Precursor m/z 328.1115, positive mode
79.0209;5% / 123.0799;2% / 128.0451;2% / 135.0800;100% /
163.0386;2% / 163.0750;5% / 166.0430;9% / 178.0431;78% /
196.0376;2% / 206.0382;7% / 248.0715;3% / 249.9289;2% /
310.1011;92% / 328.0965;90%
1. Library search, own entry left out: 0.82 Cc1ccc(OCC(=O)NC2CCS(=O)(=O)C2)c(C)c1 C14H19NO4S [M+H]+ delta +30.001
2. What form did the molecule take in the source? [M+H]+
3. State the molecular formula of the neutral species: C17H17N3O2S
4. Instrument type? Orbitrap ID-X
5. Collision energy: NCE 20%
